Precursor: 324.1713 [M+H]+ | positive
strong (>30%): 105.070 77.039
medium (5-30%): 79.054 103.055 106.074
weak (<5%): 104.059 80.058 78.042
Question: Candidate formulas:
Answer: C19H21N3O2 (+2.0 ppm), C11H22F5N3O2 (+2.5 ppm), C13H23F2N3O4 (-5.1 ppm), C12H26N3O5P (+9.3 ppm), C17H20F3N3 (+9.6 ppm); 28 CHNOPSFCl formulas within 10 ppm
Question: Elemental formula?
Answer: C19H21N3O2
Question: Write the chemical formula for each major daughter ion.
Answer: 105.070 C8H9+; 79.054 C6H7+; 77.039 C6H5+
Question: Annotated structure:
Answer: Cc1ccccc1CNc1ccccc1NC(=O)C1CCC(=O)N1
Question: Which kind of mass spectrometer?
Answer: Bruker timsTOF Pro 2
Question: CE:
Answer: 60 eV
Question: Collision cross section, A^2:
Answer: 177.2
